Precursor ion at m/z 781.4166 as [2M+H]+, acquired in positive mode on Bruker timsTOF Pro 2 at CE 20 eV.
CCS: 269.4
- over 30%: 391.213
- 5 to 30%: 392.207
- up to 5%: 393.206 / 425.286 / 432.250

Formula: C23H26N4O2
Fragments: 391.213 C23H27N4O2+
